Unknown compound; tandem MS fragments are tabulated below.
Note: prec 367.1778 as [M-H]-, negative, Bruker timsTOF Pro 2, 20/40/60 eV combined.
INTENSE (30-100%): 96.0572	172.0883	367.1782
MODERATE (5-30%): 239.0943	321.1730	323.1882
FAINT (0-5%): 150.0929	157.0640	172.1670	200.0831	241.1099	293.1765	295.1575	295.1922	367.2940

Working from [M-H]-: M = 367.1778 + 1.0073 = 368.1851 Da.
The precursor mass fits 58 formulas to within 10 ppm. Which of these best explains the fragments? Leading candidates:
C20H24N4O3 +0.6 ppm, 99%
C16H28F3N2O2P +2.8 ppm, 99%
C18H29N2O4P -3.9 ppm, 99%
C19H29ClN2O3 -4.3 ppm, 99%
Fragment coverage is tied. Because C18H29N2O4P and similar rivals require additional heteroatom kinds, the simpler C20H24N4O3 is chosen (+0.6 ppm; RDBE 11).
Can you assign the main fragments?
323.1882 C19H23N4O-, loss of carbon dioxide (CO2)
321.1730 C19H21N4O-, loss of formic acid (or H2O + CO) (CH2O2)
239.0943 C13H11N4O-, loss of C7H12O2
172.0883 C10H10N3-, loss of C10H13NO3
96.0572 C4H6N3-, loss of C16H17NO3
Interpreted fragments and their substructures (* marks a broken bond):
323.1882 *C1CC2CCCCC2N1C(=O)c1ccc(-n2nc(C)nc2C)cc1
321.1730 *C1CC2CCCCC2N1C(=O)c1ccc(-n2nc(C)nc2C)cc1
172.0883 *c1ccc(-n2nc(C)nc2C)cc1
96.0572 *n1nc(C)nc1C
Best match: Cc1nc(C)n(-c2ccc(C(=O)N3C(C(=O)O)CC4CCCCC43)cc2)n1 [C20H24N4O3]
